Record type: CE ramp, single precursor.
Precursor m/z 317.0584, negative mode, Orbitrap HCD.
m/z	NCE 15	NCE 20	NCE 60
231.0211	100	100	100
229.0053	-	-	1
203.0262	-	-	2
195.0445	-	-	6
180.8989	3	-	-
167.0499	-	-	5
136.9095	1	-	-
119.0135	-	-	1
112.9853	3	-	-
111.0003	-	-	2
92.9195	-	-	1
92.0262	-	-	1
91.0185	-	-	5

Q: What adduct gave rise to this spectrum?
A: [M-H]-
Q: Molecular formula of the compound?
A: C17H15ClO4
Q: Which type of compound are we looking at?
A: Benzophenones
Q: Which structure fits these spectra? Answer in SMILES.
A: CC(C)(Oc1ccc(C(=O)c2ccc(Cl)cc2)cc1)C(=O)O
Q: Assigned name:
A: Fenofibric acid
